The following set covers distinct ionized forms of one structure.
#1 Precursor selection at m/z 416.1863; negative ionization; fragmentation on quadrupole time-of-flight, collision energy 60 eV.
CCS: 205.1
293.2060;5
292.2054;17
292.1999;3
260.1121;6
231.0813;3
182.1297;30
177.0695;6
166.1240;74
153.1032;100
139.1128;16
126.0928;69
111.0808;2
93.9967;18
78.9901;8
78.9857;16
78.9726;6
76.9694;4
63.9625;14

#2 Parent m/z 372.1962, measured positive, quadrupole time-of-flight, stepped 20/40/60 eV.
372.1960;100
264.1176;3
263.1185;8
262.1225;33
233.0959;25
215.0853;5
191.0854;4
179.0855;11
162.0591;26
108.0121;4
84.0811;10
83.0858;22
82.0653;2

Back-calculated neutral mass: 371.1881 from 416.1863 as [M+HCOO]-, 371.1889 from 372.1962 as [M+H]+.
Which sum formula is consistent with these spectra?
C17H29N3O4S
Assign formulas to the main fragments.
from the [M+HCOO]- precursor, 182.1297 C9H16N3O-; 166.1240 C10H16NO-; 153.1032 C8H13N2O-; 126.0928 C7H12NO-; 93.9967 CH4NO2S-
Candidate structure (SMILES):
CS(=O)(=O)N1CCC(CNC(=O)C2CN(C(=O)C3CCCCC3)C2)C1
